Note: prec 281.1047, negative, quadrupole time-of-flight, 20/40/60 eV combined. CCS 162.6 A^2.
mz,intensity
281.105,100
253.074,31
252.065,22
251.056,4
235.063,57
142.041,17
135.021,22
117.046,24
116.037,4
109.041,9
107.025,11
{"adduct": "[M-H]-", "formula": "C15H14N4O2", "groups": "amide; benzene ring; pyridine; pyrazole", "smiles": "c1cc(C(=O)Nc2cccnc2OCC)c2[nH]ncc2c1"}
